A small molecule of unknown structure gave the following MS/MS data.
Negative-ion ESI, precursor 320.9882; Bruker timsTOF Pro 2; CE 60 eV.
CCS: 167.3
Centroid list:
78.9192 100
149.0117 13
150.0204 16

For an [M-H]- ion, the uncharged species has mass 320.9882 + 1.0073 = 321.9955 Da.
Allowing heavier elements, C13H11BrN2O3 fits at +0.5 ppm (RDBE 9).
Main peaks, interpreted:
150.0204 C7H4NO3-, loss of C6H6BrN
149.0117 C7H3NO3-, loss of C6H7BrN
78.9192 Br-, loss of C13H10N2O3; bromide
Possible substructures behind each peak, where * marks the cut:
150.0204 *Oc1cccc(NC(*)=O)c1O
149.0117 *Oc1cccc(NC(*)=O)c1O
Identified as COc1cccc(NC(=O)c2ccc(Br)cn2)c1O (molecular formula C13H11BrN2O3).
